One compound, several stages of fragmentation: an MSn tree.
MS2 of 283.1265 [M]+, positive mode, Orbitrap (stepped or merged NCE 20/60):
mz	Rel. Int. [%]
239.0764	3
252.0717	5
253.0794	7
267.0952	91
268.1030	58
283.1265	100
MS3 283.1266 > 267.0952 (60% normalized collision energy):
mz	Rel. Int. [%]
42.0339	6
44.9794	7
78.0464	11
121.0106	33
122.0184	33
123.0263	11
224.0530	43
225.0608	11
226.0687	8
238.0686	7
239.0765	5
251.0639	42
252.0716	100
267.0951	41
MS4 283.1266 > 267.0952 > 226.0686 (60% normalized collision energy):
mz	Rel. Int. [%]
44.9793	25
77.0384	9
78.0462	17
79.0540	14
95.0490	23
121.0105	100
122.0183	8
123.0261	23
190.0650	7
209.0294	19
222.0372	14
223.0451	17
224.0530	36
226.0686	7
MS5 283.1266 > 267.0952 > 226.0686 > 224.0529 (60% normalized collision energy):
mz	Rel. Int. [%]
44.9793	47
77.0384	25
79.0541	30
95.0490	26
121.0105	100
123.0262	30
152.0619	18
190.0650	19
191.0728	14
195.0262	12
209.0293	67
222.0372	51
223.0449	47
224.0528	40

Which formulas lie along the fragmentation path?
C17H19N2S+ -(CH4)-> C16H15N2S+ -(C2H3N)-> C14H12NS+ -(H2)-> C14H10NS+
Molecular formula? C17H19N2S+
Into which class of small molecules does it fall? Benzothiazoles
Give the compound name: 4-(3,6-dimethyl-2,3-dihydro-1,3-benzothiazol-2-ylidene)-N,N-dimethylcyclohexa-2,5-dien-1-iminium
Best-matching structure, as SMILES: Cc1ccc2c(c1)sc(-c1ccc(N(C)C)cc1)[n+]2C
